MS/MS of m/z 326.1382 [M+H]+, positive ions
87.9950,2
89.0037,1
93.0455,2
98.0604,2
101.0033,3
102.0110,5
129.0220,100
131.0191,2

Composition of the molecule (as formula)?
C14H20ClN5O2
Which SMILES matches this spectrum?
O=C1CC(CNC(=O)NCc2nn(C)cc2Cl)CN1C1CC1
Instrument:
Bruker timsTOF Pro 2
Which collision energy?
60 eV
CCS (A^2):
169.0
